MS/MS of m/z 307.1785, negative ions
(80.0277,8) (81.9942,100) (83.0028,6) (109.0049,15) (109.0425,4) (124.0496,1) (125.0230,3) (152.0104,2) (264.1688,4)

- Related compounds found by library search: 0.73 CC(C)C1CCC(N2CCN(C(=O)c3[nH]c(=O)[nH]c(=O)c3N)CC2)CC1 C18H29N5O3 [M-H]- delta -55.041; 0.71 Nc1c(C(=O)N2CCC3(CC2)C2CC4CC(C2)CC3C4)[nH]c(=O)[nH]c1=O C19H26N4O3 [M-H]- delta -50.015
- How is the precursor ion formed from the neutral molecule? [M-H]-
- From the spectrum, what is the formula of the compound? C15H24N4O3
- Contained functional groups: amide; piperidine; pyrimidine
- In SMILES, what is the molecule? CC(C)CCC1CCN(C(=O)c2[nH]c(=O)[nH]c(=O)c2N)CC1
- Which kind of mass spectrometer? Bruker timsTOF Pro 2
- CE: 60 eV
- CCS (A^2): 185.1
